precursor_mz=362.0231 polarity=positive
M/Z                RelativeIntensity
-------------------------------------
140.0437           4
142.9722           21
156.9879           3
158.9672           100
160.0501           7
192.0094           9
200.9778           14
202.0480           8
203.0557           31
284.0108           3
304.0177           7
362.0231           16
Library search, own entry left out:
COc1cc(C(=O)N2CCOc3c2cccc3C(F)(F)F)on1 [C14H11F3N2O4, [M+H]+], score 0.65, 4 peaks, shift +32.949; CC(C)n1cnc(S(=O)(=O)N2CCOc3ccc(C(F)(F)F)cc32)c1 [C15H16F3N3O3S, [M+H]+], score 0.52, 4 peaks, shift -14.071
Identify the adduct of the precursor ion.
[M+H]+
Formula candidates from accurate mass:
C15H11ClF3NO2S (+2.0 ppm), C15H5F2N3O6 (+3.3 ppm), C18H7F4NOS (-7.3 ppm); 135 CHNOPSFCl formulas within 10 ppm
Assigned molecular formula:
C15H11ClF3NO2S
Peak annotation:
202.0480 C9H7F3NO+, 200.9778 C8H6ClO2S+, 156.9879 C7H6ClS+, 142.9722 C6H4ClS+
Putative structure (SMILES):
O=C(CS(=O)c1ccc(Cl)cc1)Nc1ccc(C(F)(F)F)cc1
Which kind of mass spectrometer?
Bruker timsTOF Pro 2
Collision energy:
20 eV
CCS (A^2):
175.3
